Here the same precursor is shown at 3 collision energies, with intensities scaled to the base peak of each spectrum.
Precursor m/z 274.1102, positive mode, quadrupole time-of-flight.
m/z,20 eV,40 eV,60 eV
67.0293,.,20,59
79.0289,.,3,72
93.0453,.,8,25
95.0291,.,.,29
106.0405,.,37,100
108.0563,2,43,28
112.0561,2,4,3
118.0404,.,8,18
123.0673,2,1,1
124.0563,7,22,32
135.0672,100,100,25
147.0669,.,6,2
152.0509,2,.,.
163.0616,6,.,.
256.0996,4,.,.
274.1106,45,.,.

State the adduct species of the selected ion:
[M+H]+
Assigned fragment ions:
124.0563 C7H7FN+; 118.0404 C6H4N3+; 106.0405 C5H4N3+; 95.0291 C6H4F+; 79.0289 C4H3N2+
From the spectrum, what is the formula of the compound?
C13H12FN5O
In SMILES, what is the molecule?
Cc1nn(CC(=O)Nc2ccc(F)cc2)c(N)c1C#N
